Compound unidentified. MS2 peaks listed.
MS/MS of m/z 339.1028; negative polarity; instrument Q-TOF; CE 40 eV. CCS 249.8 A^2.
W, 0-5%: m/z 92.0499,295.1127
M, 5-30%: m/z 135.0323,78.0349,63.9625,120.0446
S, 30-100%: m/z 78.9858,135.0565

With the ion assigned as [M-H]-, the free molecule has mass 339.1028 + 1.0073 = 340.1101.
Neutral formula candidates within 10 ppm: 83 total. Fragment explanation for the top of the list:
C12H21FN2O6S -1.1 ppm, 100%
C15H20N2O5S +2.3 ppm, 100%
C13H22F2N2O2S2 +2.9 ppm, 100%
Parsimony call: C15H20N2O5S (+2.3 ppm, RDBE 7) beats C12H21FN2O6S, which covers the fragments equally but needs more heteroatom kinds.
MS2 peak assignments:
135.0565 C7H7N2O-, loss of C8H12O4S
135.0323 C7H5NO2-, loss of C8H14NO3S
120.0446 C7H6NO-, loss of C8H13NO4S
78.9858 CH3O2S-, loss of C14H16N2O3
78.0349 C5H4N-, loss of C10H15NO5S
63.9625 O2S-, loss of C15H19N2O3
Fragment-to-structure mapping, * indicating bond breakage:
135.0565 *c1cccc(C(=O)N(*)C)n1
135.0323 *C(=O)c1cccc(C(*)=O)n1
78.9858 *S(C)(=O)=O
78.0349 *c1cccc(*)n1
We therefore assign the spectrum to CN(C(=O)c1cccc(C(=O)O)n1)C1CCCCC1S(C)(=O)=O, a compound of formula C15H20N2O5S.
